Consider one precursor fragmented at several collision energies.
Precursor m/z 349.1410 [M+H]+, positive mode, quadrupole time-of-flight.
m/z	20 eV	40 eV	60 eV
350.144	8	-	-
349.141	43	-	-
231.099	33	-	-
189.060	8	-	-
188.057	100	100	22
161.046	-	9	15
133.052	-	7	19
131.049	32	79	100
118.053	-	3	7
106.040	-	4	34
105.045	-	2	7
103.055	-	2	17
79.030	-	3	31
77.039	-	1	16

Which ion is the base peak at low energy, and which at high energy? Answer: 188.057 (C8H6N5O+) and 131.049 (C9H7O+), respectively.
Which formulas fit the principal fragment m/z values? 231.099 C10H11N6O+; 188.057 C8H6N5O+; 133.052 C6H5N4+; 131.049 C9H7O+; 103.055 C8H7+; 79.030 C4H3N2+; 77.039 C6H5+
Anyone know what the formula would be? C18H16N6O2
Structure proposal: CN(Cc1cc2ccccc2o1)C(=O)Nc1cnn(-c2ncccn2)c1
